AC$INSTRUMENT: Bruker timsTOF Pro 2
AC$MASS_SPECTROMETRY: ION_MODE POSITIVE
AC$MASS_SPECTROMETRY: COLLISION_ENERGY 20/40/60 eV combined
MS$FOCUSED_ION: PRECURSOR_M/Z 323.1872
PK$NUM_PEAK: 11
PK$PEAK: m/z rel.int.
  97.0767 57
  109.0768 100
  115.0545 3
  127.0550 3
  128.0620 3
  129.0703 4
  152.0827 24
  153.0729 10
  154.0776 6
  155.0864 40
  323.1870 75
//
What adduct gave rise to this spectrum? [M+H]+
Assigned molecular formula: C19H22N4O
Which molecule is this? 3-[(1,5-dimethyl-1H-pyrazol-4-yl)methyl]-1-[1-(naphthalen-2-yl)ethyl]urea
Proposed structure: Cc1c(CNC(=O)NC(C)c2ccc3ccccc3c2)cnn1C
